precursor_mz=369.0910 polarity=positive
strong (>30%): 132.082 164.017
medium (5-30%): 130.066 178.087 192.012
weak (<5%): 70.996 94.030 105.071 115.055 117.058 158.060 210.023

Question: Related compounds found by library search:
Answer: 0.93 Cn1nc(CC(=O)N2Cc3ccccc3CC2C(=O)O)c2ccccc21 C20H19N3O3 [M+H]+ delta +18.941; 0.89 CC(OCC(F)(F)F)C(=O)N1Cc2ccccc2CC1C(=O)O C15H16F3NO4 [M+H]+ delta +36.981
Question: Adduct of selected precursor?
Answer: [M+H]+
Question: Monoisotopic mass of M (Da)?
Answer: 368.0831
Question: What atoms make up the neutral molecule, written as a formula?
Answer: C19H16N2O4S
Question: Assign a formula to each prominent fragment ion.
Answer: 192.012 C9H6NO2S+; 178.087 C10H12NO2+; 164.017 C8H6NOS+; 132.082 C9H10N+; 130.066 C9H8N+
Question: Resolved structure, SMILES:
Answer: O=C(O)C1Cc2ccccc2CN1C(=O)Cc1csc(-c2ccoc2)n1
Question: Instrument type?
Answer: Bruker timsTOF Pro 2
Question: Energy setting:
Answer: 40 eV
Question: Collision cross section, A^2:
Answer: 182.9
